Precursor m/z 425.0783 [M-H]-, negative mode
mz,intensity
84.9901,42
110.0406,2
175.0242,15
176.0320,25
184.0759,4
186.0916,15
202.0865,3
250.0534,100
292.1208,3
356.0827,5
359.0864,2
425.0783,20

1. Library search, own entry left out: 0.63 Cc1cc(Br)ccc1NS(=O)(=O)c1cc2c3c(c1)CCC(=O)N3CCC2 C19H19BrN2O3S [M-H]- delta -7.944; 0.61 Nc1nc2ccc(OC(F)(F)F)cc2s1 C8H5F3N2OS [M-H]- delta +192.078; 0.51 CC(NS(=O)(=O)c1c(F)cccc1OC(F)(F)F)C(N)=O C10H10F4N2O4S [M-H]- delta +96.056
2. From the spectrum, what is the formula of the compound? C19H17F3N2O4S
3. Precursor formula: C19H16F3N2O4S-
4. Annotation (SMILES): O=C1CCc2cc(S(=O)(=O)Nc3ccc(OC(F)(F)F)cc3)cc3c2N1CCC3
5. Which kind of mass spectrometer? Orbitrap ID-X
6. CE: NCE 60
